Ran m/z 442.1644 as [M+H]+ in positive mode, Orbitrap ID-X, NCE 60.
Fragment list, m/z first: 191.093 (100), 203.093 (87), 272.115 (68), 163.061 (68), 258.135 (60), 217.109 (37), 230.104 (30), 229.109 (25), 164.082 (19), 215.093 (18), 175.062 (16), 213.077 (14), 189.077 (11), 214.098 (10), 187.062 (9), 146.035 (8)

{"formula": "C22H24ClN5O3", "smiles": "c12ccncc1n(CC)c(=O)c(N1CCN(C(=O)COc3ccc(Cl)cc3C)CC1)n2", "name": "2-{4-[2-(4-CHLORO-2-METHYLPHENOXY)ACETYL]PIPERAZIN-1-YL}-4-ETHYL-3H,4H-PYRIDO[3,4-B]PYRAZIN-3-ONE"}
